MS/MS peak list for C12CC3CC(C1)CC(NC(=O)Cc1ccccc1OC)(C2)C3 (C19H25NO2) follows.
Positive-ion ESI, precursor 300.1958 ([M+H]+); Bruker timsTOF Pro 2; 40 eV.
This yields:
# abundant
135.1172 [C10H15+]
# less abundant
79.0540 [C6H7+]; 93.0699 [C7H9+]; 107.0858 [C8H11+]
Ion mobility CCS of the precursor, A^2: 176.1
